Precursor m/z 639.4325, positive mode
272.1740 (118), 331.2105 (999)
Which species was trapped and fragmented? [2M+Na]+. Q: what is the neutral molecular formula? C16H28N4O2. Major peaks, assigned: 331.2105 C16H28N4NaO2+, 272.1740 C14H23N3NaO+. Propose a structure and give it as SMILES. C1CCN(Cc2ccn(C(CC)CC)n2)CC1(O)CC(N)=O. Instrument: Bruker timsTOF Pro 2. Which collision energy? 20/40/60 eV combined. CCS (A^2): 237.4.
